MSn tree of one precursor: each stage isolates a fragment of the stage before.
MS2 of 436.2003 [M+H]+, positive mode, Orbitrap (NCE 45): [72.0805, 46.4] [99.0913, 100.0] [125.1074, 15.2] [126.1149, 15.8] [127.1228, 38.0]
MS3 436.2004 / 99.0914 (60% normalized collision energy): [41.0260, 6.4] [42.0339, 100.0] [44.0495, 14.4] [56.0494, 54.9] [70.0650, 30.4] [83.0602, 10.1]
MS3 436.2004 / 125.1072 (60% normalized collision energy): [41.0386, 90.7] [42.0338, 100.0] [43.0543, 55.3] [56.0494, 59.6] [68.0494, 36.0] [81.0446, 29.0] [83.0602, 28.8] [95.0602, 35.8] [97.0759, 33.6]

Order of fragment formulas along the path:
C20H30N5O4S+, minus C15H19N3O4S gives C5H11N2+
C20H30N5O4S+, minus C13H17N3O4S gives C7H13N2+
FORMULA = C20H29N5O4S
NAME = 1-({2-METHYL-5-[4-(PYRROLIDINE-1-CARBONYL)-1H-PYRAZOL-5-YL]FURAN-3-YL}SULFONYL)-4-PROPYLPIPERAZINE
SMILES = CCCN1CCN(S(=O)(=O)c2cc(-c3[nH]ncc3C(=O)N3CCCC3)oc2C)CC1
